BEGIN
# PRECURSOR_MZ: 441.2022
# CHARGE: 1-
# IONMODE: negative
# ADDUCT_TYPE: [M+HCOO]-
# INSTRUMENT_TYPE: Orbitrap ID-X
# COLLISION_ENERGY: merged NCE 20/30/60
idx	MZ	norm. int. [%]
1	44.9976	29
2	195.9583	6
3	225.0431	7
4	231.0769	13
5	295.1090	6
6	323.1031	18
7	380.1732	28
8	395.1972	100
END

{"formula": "C23H28N2O4", "fragments": "395.1972 C23H27N2O4-; 380.1732 C22H24N2O4-; 323.1031 C18H15N2O4-; 295.1090 C17H15N2O3-; 231.0769 C12H11N2O3-", "smiles": "O(C)c1ccc(NC(=O)c2ccc(OCCCC)cc2)cc1N1CCCCC1=O"}
